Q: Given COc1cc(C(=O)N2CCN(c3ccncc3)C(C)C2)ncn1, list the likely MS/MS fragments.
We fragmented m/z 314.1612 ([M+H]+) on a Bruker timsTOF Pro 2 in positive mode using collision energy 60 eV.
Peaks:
79.0424 518
80.0500 345
82.0297 519
93.0579 966
94.0626 999
95.0611 351
107.0613 416
109.0403 727
119.0608 309
121.0405 352
121.0767 759
136.0490 714
Ion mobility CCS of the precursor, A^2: 178.4
